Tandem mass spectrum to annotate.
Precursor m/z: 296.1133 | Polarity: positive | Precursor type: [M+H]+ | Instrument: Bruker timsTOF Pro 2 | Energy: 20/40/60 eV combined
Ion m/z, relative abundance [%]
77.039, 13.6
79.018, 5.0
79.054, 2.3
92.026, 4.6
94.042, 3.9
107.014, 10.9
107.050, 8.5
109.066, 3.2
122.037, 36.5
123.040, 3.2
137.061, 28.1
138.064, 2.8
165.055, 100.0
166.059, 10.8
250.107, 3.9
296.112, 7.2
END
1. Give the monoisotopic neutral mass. 295.1056
2. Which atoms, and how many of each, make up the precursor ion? C14H18NO6+
3. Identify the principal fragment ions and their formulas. 165.055 C9H9O3+; 137.061 C8H9O2+; 122.037 C7H6O2+
4. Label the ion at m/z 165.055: C9H9O3+
5. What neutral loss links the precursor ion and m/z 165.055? C5H9NO3
6. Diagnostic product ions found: 77.039 = phenyl
7. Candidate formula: C14H17NO6
8. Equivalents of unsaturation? 7
9. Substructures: carboxylic acid, amide, methoxy, benzene ring, morpholine
10. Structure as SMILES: c1(C(=O)N2CCOC(C(=O)O)C2)cc(OC)cc(OC)c1
